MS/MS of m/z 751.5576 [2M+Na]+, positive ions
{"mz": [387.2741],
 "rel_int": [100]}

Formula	C20H36N4O2
Precursor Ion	C40H72N8NaO4+
Instrument	Bruker timsTOF Pro 2
Collision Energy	stepped 20/40/60 eV
Ccs	281.5
